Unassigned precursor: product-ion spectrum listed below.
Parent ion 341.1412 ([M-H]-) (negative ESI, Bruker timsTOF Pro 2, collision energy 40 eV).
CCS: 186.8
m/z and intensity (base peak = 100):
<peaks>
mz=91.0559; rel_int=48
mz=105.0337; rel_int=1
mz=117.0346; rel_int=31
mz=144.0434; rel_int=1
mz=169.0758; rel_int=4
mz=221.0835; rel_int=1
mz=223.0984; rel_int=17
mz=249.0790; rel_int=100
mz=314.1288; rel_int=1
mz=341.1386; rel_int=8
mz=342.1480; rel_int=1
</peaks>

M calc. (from [M-H]-): 341.1412 + 1.0073 = 342.1485 Da
55 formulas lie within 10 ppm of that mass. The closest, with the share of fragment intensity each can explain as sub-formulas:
C13H20ClFN8 +0.4 ppm, 99%
C21H18N4O +1.2 ppm, 99%
C18H19FN4O2 -2.1 ppm, 99%
C11H16F2N10O +2.4 ppm, 99%
C21H18N4O and C13H20ClFN8 tie on the fragments. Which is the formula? C21H18N4O (+1.2 ppm, RDBE 15).
Fragment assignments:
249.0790 C14H9N4O-, loss of toluene (C7H8)
223.0984 C13H11N4-, loss of C8H6O
117.0346 C8H5O-, loss of C13H12N4
91.0559 C7H7-, loss of C14H10N4O
Formula C21H18N4O - structure Cc1ccc(-c2nc3ncccn3c2NC(=O)Cc2ccccc2)cc1.
